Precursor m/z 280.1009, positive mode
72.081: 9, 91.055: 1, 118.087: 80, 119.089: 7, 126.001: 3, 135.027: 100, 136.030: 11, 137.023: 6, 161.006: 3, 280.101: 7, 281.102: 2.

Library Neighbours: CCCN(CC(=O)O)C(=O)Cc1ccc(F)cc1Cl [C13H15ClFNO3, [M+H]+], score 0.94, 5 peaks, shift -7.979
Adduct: [M+H]+
Formula: C14H17NO3S
Precursor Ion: C14H18NO3S+
Groups: carboxylic acid, amide, thioether, benzene ring
Smiles: CCCN(CC(=O)O)C(=O)C1CSc2ccccc21
Instrument: Bruker timsTOF Pro 2
Collision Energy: 20 eV
Ccs: 159.5
